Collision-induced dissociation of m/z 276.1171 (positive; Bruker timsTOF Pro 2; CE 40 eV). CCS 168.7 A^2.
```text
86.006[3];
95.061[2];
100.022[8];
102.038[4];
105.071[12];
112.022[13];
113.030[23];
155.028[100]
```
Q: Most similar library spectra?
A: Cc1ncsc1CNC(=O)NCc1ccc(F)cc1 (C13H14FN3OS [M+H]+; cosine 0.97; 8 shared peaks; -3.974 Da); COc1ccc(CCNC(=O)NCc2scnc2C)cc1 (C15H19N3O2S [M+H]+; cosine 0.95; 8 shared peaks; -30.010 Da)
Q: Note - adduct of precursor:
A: [M+H]+
Q: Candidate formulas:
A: C11H18FN3O2S (-2.0 ppm), C14H17N3OS (+2.1 ppm), C19H14FN (-4.4 ppm), C7H14FN9S (+7.8 ppm), C6H16ClF2N7O (+9.2 ppm); 25 CHNOPSFCl formulas within 10 ppm
Q: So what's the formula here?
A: C14H17N3OS
Q: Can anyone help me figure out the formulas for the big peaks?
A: 155.028 C6H7N2OS+; 113.030 C5H7NS+; 112.022 C5H6NS+; 105.071 C8H9+; 100.022 C4H6NS+; 86.006 C3H4NS+
Q: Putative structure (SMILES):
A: Cc1ncsc1CNC(=O)NCc1ccc(C)cc1
